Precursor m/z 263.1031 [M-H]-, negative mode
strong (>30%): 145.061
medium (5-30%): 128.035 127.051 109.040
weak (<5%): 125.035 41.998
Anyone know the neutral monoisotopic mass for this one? 264.1110. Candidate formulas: C8H17ClN6O2 (+0.9 ppm), C7H17N6O3P (+1.5 ppm), C13H16N2O4 (-2.4 ppm), C14H17FN2S (+2.8 ppm); 9 CHNOPSFCl formulas within 5 ppm. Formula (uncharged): C13H16N2O4. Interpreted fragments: 145.061 C5H9N2O3-; 128.035 C5H6NO3-; 127.051 C5H7N2O2-. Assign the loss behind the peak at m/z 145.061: C8H6O. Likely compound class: Organic acids and derivatives > Carboxylic acids and derivatives > Amino acids, peptides, and analogues. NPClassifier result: Amino acids and Peptides / Small peptides / Dipeptides. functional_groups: carboxylic acid; amide; benzene ring. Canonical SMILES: NC(=O)CCC(NC(=O)Cc1ccccc1)C(=O)O. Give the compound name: Phenylacetylglutamine. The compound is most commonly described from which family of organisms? Hominidae. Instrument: Orbitrap ID-X. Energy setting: NCE 30.
